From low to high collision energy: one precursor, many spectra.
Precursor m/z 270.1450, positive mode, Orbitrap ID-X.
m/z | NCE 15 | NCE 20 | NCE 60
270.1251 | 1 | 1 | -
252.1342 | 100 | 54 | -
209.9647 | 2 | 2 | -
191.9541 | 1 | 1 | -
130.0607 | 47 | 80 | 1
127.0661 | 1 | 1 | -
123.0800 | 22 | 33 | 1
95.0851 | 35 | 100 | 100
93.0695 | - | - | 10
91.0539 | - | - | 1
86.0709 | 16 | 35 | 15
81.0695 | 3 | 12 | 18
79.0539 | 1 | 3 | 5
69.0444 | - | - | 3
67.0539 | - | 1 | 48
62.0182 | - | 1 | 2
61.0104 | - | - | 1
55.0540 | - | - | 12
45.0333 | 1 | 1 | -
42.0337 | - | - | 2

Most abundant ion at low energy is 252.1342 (C12H18N3O3+); at high energy it is 95.0851 (C7H11+).
1. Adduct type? [M+H]+
2. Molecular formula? C12H19N3O4
3. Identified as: 2-(1-hydroxycyclohexyl)-N-[2-(5-oxo-2,5-dihydro-1,2,4-oxadiazol-3-yl)ethyl]acetamide
4. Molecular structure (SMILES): O=C(CC1(O)CCCCC1)NCCc1nc(=O)o[nH]1
